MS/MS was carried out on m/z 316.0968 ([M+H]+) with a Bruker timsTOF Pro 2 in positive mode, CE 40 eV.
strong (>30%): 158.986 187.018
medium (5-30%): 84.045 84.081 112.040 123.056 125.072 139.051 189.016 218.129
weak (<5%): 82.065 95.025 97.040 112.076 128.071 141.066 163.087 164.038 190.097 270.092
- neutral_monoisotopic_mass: 315.0889
- Deduce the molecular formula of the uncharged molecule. C12H17N3O5S
- Molecular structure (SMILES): O=C(O)C1CCCN(S(=O)(=O)c2cnn3c2OCCC3)C1
